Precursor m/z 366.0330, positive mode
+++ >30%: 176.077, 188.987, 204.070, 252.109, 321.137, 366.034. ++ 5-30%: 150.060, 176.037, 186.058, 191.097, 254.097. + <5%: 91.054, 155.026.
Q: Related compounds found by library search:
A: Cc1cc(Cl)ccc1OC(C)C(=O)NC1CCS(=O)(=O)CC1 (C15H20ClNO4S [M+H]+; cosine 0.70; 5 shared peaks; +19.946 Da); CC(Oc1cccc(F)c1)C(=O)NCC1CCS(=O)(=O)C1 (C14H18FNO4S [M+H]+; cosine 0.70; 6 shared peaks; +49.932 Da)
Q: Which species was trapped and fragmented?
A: [M+H]+
Q: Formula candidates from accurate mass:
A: C14H17Cl2NO4S (+0.5 ppm), C18H8FN3O3S (-3.6 ppm), C13H11F3NO6P (-5.2 ppm), C14H14Cl2FNO5 (+6.6 ppm), C11H10F2N3O7P (+9.0 ppm); 142 CHNOPSFCl formulas within 10 ppm
Q: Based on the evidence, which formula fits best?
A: C14H17Cl2NO4S
Q: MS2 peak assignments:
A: 252.109 C13H18NO2S+; 176.077 C7H14NO2S+; 150.060 C5H12NO2S+
Q: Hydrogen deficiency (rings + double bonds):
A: 6
Q: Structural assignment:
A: CC(Oc1ccc(Cl)cc1Cl)C(=O)NC1CCS(=O)(=O)CC1
Q: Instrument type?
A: Bruker timsTOF Pro 2
Q: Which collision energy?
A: 20 eV
Q: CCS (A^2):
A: 181.6
